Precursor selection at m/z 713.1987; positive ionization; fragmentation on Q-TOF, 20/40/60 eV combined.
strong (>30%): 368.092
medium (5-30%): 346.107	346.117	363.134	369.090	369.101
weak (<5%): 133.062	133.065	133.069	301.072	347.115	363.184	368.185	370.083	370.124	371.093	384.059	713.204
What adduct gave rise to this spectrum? [2M+Na]+. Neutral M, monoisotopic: 345.1035. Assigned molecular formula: C18H19NO4S. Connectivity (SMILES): CCS(=O)(=O)c1ccc(NC(=O)C2COc3ccccc3C2)cc1.
